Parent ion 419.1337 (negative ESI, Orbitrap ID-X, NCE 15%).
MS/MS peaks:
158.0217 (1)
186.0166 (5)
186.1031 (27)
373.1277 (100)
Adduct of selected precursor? [M+HCOO]-
Formula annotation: C19H17F3N4O
Peak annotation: 373.1277 C19H16F3N4O-, 186.1031 C11H12N3-
Substructure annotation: urea, benzene ring, pyrazole, aryl fluoride
SMILES: Cc1nn(C)c(NC(=O)NCc2cc(F)c(F)c(F)c2)c1-c1ccccc1
